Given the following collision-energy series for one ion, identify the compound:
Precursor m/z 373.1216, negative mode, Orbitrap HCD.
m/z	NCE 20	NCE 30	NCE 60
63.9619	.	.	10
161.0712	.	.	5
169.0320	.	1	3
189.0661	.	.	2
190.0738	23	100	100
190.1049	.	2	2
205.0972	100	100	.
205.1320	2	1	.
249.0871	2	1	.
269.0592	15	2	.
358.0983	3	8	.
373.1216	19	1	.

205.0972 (C11H13N2O2-) rules the low-energy spectrum, and 190.0738 (C10H10N2O2-) rules the high-energy one.
ADDUCT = [M-H]-
FORMULA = C19H22N2O4S
SMILES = c1ccccc1CCS(=O)(=O)Nc1ccc(OC)c(N2CCCC2=O)c1
